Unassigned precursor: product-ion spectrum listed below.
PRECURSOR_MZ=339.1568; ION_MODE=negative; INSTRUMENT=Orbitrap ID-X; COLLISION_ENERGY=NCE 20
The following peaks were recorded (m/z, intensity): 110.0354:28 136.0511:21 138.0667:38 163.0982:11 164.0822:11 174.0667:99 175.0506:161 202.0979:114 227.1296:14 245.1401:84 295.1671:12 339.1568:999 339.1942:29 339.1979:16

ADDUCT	[M-H]-
FORMULA	C17H20N6O2
SMILES	CCN(CCNC(=O)c1ccn[nH]1)C(=O)c1cc(C)cc2cn[nH]c12
